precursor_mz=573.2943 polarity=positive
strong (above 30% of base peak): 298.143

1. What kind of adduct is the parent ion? [2M+Na]+
2. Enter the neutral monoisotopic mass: 275.1521
3. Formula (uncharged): C16H21NO3
4. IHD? 7
5. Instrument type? Bruker timsTOF Pro 2
6. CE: 20 eV
7. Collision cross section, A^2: 239.4
